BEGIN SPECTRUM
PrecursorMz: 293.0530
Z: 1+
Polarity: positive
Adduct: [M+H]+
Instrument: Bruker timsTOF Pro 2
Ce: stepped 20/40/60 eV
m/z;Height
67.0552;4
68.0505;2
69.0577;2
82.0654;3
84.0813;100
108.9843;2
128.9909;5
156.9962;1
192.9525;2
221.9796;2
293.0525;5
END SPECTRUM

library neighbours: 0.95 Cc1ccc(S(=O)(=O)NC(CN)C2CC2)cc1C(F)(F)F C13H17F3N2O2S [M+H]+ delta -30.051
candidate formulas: C14H7F3N2O2 (-0.8 ppm), C11H14ClFN2O2S (+3.0 ppm), C6H17ClN4O3S2 (+9.1 ppm); 68 CHNOPSFCl formulas within 10 ppm
formula: C11H14ClFN2O2S
precursor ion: C11H15ClFN2O2S+
fragments: 128.9909 C6H3ClF+; 84.0813 C5H10N+; 82.0654 C5H8N+; 67.0552 C5H7+
rdbe: 5
smiles: NCC(NS(=O)(=O)c1cc(F)ccc1Cl)C1CC1
